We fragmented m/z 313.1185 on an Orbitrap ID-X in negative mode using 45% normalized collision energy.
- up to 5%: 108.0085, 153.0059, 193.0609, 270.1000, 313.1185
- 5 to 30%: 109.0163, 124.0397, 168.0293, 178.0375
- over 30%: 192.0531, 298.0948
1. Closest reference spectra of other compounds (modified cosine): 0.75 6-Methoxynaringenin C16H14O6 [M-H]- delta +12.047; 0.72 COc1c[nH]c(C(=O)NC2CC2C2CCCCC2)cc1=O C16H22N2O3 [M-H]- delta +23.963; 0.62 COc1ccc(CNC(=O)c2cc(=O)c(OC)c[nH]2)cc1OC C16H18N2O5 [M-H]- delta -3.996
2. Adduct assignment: [M-H]-
3. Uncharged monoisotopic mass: 314.1267
4. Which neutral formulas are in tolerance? C12H18F4N2O3 (+1.3 ppm), C17H18N2O4 (-2.8 ppm), C16H21F2O2P (+3.4 ppm); 24 CHNOPSFCl formulas within 5 ppm
5. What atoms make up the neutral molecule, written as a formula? C17H18N2O4
6. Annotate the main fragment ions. 298.0948 C16H14N2O4-; 192.0531 C9H8N2O3-; 124.0397 C6H6NO2-
7. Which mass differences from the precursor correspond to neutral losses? CH3 (a methyl radical) to 298.0948
8. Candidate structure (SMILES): COc1c[nH]c(C(=O)N2CCOC(c3ccccc3)C2)cc1=O
